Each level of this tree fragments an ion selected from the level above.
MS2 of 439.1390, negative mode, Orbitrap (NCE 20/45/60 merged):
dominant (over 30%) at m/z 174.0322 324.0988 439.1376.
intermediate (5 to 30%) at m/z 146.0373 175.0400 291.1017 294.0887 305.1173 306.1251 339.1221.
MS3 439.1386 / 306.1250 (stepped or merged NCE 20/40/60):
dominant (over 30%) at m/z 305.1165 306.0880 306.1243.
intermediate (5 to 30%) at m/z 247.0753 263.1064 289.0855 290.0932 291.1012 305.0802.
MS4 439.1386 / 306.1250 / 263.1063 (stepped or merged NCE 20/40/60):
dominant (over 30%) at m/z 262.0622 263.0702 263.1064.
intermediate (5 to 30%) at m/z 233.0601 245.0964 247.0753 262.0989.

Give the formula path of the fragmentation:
C24H23O8-, minus C4H5O5 gives C20H18O3-, minus C2H3O gives C18H15O2-
Ionized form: [M-H]-
What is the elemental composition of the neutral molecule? C24H24O8
Identify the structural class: Phenylpropanoids and polyketides > Depsides and depsidones
Suggested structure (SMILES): CC=C(C)c1cc(OC)c(C)c2c1Oc1c(CO)c(O)cc(C(C)=CC(=O)O)c1C(=O)O2
Compound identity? Auranticin A
